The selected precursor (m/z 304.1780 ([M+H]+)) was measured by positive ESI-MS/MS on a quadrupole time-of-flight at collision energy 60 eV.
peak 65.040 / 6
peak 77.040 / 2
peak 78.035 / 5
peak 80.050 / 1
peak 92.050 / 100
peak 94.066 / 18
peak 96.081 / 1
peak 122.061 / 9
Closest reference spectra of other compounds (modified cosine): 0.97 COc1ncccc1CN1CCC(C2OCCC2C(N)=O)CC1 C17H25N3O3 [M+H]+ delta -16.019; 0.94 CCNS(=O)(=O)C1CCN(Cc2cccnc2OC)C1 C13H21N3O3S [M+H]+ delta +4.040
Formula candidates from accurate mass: C12H22FN5O3 (+0.2 ppm), C15H21N5O2 (+4.0 ppm), C12H25ClF3N3 (+6.0 ppm); 16 CHNOPSFCl formulas within 10 ppm
Suggest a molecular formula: C15H21N5O2
Interpreted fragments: 122.061 C7H8NO+, 94.066 C6H8N+, 92.050 C6H6N+, 78.035 C5H4N+, 65.040 C5H5+
How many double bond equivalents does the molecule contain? 8
Which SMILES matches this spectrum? c1(CN2CCCC(O)(Cn3ccnn3)C2)cccnc1OC
Can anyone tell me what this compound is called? 1-[(2-methoxypyridin-3-yl)methyl]-3-[(1H-1,2,3-triazol-1-yl)methyl]piperidin-3-ol
